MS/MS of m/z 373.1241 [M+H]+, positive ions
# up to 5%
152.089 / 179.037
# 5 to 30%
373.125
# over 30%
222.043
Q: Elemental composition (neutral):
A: C16H19ClF2N4O2
Q: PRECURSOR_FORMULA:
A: C16H20ClF2N4O2+
Q: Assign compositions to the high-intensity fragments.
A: 222.043 C10H9ClN3O+; 152.089 C6H12F2NO+
Q: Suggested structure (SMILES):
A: Cn1c(CNC(=O)N2CCC(F)(F)C(CO)C2)nc2cccc(Cl)c21
Q: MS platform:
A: Bruker timsTOF Pro 2
Q: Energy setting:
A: 20 eV
Q: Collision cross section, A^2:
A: 182.7
